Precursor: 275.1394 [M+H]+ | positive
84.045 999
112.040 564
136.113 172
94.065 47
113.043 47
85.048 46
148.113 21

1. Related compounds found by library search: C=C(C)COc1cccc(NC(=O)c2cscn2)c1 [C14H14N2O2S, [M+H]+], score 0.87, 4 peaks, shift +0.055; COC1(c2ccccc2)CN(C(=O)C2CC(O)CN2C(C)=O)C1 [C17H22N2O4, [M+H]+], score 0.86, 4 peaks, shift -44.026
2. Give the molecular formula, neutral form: C15H18N2O3
3. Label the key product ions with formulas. 136.113 C9H14N+; 112.040 C5H6NO2+; 94.065 C6H8N+; 84.045 C4H6NO+
4. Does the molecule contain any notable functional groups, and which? amide, imide, benzene ring
5. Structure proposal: CC(C)c1ccc(NC(=O)CN2C(=O)CCC2=O)cc1
6. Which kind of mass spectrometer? Bruker timsTOF Pro 2
7. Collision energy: 40 eV
8. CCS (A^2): 171.0
